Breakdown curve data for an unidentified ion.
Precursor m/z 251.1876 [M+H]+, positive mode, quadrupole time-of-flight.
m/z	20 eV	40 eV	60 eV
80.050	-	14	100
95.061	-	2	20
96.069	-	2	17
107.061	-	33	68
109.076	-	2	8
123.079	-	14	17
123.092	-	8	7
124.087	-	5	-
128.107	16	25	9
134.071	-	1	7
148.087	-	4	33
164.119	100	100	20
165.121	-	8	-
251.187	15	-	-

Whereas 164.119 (C9H14N3+) is the most intense fragment under gentle conditions, 80.050 (C5H6N+) prevails under harsh ones.
Fragments: 164.119 C9H14N3+; 148.087 C8H10N3+; 128.107 C7H14NO+; 107.061 C6H7N2+; 96.069 C5H8N2+; 95.061 C5H7N2+; 80.050 C5H6N+
Formula: C13H22N4O
Smiles: c1(NC(C)CN2CCOCC2)nc(C)cnc1C
